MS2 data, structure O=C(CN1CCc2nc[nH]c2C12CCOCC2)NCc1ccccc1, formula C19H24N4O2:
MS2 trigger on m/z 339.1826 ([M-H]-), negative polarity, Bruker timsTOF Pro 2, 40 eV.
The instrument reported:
HIGH (above 30% of base peak): 192.1151 [C10H14N3O-]
MID (5-30%): 133.0782 [C8H9N2-], 107.0617 [C6H7N2-], 134.0719 [C7H8N3-], 159.0935 [C10H11N2-], 148.0871 [C8H10N3-], 339.1821 [C19H23N4O2-]
LOW (below 5%): 104.0495 [C7H6N-], 133.0727, 132.0558 [C7H6N3-], 123.0925 [C7H11N2-], 132.0450 [C8H6NO-]
